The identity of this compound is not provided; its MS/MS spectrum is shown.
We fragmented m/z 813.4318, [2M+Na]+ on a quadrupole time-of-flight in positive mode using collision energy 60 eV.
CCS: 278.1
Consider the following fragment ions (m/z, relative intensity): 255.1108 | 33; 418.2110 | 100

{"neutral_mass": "395.2209", "precursor_ion": "C46H58N6NaO6+", "fragments": "418.2110 C23H29N3NaO3+; 255.1108 C13H16N2NaO2+", "formula": "C23H29N3O3", "rdbe": "11", "groups": "amide, phenol, urea, benzene ring", "smiles": "CCN(CC)C(=O)C(NC(=O)N(Cc1cccc(O)c1)C1CC1)c1ccccc1"}
